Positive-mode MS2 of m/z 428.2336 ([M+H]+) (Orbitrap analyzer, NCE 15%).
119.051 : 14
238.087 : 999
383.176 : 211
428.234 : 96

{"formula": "C27H29N3O2", "precursor_ion": "C27H30N3O2+", "fragments": "383.176 C25H23N2O2+, 238.087 C15H12NO2+", "class": "Benzenoids > Benzene and substituted derivatives > Anilides", "name": "Mozavaptan", "smiles": "Cc1ccccc1C(=O)Nc1ccc(C(=O)N2CCCC(N(C)C)c3ccccc32)cc1"}
